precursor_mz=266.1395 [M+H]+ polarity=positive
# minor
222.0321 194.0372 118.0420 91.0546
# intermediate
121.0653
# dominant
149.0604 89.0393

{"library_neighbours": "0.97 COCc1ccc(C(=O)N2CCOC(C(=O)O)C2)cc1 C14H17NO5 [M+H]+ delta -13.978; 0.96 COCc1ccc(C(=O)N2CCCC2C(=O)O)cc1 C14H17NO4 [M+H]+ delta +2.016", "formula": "C14H19NO4", "precursor_ion": "C14H20NO4+", "fragments": "149.0604 C9H9O2+; 121.0653 C8H9O+; 89.0393 C7H5+", "smiles": "CCN(CCC(=O)O)C(=O)c1ccc(COC)cc1", "name": "3-{N-ethyl-1-[4-(methoxymethyl)phenyl]formamido}propanoic acid", "instrument": "Bruker timsTOF Pro 2", "collision_energy": "40 eV", "ccs": "162.6"}
